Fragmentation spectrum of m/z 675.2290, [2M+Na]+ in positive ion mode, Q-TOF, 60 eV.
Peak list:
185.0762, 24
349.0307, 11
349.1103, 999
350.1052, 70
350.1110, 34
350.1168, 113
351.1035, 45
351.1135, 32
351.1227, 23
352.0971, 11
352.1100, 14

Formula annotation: C17H18N4OS. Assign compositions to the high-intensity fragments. 349.1103 C17H18N4NaOS+.
